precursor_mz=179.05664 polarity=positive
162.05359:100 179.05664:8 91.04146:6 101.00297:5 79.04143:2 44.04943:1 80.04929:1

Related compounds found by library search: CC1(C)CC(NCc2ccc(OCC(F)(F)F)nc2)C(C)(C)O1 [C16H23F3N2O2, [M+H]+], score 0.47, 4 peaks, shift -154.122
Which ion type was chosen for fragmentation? [M+H]+
Suggest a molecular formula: C7H6N4O2
Name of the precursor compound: Tirapazamine
Report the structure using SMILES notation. c12ccccc1[n+]([O-])c(N)n[n+]2[O-]
MS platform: Orbitrap ID-X
Energy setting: NCE 30
